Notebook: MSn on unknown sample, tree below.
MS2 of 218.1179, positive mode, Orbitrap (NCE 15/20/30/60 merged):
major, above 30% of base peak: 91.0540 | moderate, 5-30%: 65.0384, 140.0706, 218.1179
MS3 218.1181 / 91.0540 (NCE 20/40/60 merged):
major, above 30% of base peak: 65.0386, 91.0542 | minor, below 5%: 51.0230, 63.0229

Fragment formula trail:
C13H16NO2+, minus C6H9NO2 gives C7H7+
- Anyone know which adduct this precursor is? [M+H]+
- Composition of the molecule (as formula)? C13H15NO2
- Inferred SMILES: CC(=O)C1CCC(=O)N1Cc1ccccc1
- Name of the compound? 5-acetyl-1-benzylpyrrolidin-2-one
